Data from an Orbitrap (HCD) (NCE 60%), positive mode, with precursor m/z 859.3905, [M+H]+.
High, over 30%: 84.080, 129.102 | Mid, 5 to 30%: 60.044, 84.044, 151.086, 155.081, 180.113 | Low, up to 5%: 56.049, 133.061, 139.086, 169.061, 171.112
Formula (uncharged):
C33H54N12O15
Q: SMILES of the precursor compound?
CC(NC(=O)C1CCC(=O)N1)C(=O)NC(CCCCN)C(=O)NC(CO)C(=O)NC(CCC(N)=O)C(=O)NCC(=O)NCC(=O)NC(CO)C(=O)NC(CC(N)=O)C(=O)O
State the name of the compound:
Nonathymulin
